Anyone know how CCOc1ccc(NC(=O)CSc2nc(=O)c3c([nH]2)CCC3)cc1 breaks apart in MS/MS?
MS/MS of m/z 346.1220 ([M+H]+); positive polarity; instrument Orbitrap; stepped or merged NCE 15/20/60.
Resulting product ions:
strong (>30%): 122.0599 [C7H8NO+] 209.0380 [C9H9N2O2S+]
medium (5-30%): 181.0430 [C8H9N2OS+] 346.1220 [C17H20N3O3S+]
weak (<5%): 67.0541 [C5H7+] 138.0912 [C8H12NO+]
